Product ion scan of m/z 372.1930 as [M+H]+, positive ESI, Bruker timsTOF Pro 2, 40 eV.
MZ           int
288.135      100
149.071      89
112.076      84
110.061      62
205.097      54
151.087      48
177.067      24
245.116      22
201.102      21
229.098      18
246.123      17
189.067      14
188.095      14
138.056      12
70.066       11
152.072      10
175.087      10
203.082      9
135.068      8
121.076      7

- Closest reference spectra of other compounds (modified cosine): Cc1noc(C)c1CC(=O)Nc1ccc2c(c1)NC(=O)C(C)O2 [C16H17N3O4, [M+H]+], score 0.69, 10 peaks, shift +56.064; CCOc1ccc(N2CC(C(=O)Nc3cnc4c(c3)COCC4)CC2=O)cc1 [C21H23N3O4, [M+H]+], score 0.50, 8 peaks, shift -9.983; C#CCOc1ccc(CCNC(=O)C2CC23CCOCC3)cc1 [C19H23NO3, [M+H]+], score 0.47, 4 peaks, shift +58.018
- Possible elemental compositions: C23H24F3N (-1.0 ppm), C18H30FN3S2 (-2.1 ppm), C20H25N3O4 (+3.3 ppm), C15H25F4N3O3 (+6.8 ppm), C14H34N3O2PS2 (+7.3 ppm); 58 CHNOPSFCl formulas within 10 ppm
- Chemical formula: C20H25N3O4
- Candidate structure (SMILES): Cc1noc(C)c1CC(=O)Nc1ccc2c(c1)N(C(=O)C(C)(C)C)CCO2
